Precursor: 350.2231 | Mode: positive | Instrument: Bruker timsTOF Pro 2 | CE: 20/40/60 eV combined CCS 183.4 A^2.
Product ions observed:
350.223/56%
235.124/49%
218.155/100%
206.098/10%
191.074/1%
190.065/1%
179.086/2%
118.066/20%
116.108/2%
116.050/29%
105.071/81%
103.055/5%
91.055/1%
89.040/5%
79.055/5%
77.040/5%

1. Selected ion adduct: [M+H]+
2. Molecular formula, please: C22H27N3O
3. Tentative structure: CC1CN(Cc2ccccc2CNCc2cccc(C#N)c2)CC(C)O1
